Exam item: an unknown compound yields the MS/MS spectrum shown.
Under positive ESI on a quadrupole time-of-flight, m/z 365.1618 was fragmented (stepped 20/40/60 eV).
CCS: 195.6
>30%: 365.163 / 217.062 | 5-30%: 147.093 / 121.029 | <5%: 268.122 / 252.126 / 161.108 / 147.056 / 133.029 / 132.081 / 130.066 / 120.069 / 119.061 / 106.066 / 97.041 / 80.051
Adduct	[M+H]+
Fragments	217.062 C11H9N2O3+; 147.093 C9H11N2+; 121.029 C7H5O2+; 97.041 C4H5N2O+
Formula	C20H20N4O3
Smiles	Cc1nc(COc2ccc(C(=O)N3CCCC3c3ccncc3)cc2)no1
